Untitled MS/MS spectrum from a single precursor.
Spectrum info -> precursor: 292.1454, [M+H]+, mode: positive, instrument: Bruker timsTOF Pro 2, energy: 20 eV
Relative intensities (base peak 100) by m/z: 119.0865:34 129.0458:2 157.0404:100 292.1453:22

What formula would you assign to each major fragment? 157.0404 C9H5N2O+; 119.0865 C9H11+
Neutral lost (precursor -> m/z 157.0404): C9H13N
Assigned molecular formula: C18H17N3O
Ring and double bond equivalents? 12
Identified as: N-[2-(4-methylphenyl)ethyl]quinoxaline-6-carboxamide
Q: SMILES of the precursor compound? C(=O)(NCCc1ccc(C)cc1)c1ccc2nccnc2c1
